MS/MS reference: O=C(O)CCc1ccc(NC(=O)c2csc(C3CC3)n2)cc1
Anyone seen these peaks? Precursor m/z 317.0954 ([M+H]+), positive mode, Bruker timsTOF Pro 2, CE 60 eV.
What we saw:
77.0395 (106, C6H5+), 80.0501 (306), 83.9908 (78, C3H2NS+), 84.0032 (66), 84.9748 (150), 97.0112 (926), 103.0546 (73, C8H7+), 106.0657 (178, C7H8N+), 122.0063 (80, C6H4NS+), 123.0140 (74, C6H5NS+), 124.0220 (931, C6H6NS+), 152.0170 (999, C7H6NOS+)
Ion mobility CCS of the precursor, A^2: 170.1
